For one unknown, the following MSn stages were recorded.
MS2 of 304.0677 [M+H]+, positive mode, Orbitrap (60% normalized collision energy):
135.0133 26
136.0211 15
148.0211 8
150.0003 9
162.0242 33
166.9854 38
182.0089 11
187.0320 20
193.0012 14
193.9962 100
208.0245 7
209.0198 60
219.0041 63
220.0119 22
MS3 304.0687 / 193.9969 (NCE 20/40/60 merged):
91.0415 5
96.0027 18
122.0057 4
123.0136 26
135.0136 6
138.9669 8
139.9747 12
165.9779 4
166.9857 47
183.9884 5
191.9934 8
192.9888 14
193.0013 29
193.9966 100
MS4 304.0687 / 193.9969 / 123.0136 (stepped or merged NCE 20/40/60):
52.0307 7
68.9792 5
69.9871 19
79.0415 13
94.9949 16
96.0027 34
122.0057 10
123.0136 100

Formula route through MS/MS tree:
C13H14N5S2+, minus C5H8N3 gives C8H6N2S2+
- Give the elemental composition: C13H13N5S2
- Suggested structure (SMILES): CSc1cccc2sc(N3CC(n4nccn4)C3)nc12
